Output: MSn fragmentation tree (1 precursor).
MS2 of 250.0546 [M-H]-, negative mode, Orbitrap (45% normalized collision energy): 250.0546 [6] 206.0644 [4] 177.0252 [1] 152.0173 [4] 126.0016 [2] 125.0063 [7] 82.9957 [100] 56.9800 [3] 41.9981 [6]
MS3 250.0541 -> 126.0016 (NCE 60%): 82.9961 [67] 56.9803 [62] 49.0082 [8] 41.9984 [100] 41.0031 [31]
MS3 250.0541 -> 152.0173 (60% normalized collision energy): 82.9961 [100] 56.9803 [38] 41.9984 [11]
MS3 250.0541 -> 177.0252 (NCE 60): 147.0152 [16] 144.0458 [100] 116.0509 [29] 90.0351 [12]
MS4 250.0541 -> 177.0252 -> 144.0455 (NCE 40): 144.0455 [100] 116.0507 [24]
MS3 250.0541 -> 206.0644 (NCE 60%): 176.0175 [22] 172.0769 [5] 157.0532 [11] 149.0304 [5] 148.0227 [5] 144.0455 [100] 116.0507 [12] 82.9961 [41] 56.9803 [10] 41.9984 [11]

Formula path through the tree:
C12H12NO3S- -(C7H8O2)-> C5H4NOS-
C12H12NO3S- -(C5H6O2)-> C7H6NOS-
C12H12NO3S- -(C3H5O2)-> C9H7NOS- -(HS)-> C9H6NO-
C12H12NO3S- -(CO2)-> C11H12NOS-
MolecularFormula:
C12H13NO3S
Write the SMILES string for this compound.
O=C(O)C1CC2CCC1N2C(=O)c1ccsc1
